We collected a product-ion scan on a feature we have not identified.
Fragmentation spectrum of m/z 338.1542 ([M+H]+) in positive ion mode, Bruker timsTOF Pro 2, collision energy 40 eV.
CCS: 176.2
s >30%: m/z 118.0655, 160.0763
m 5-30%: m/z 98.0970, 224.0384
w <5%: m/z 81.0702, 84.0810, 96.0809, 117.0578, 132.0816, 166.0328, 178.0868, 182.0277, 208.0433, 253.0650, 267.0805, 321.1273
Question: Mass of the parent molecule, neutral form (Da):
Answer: 337.1460
Question: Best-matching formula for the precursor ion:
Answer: C16H24N3O3S+
Question: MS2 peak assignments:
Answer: 321.1273 C16H21N2O3S+, 224.0384 C10H10NO3S+, 160.0763 C10H10NO+, 118.0655 C8H8N+, 98.0970 C6H12N+
Question: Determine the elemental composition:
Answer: C16H23N3O3S
Question: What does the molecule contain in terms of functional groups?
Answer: amide, primary amine, sulfonamide, benzene ring, piperidine
Question: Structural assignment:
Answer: CC(=O)N1CCc2ccc(S(=O)(=O)N3CCCCC3CN)cc21
Question: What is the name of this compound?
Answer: 1-(6-{[2-(aminomethyl)piperidin-1-yl]sulfonyl}-2,3-dihydro-1H-indol-1-yl)ethan-1-one
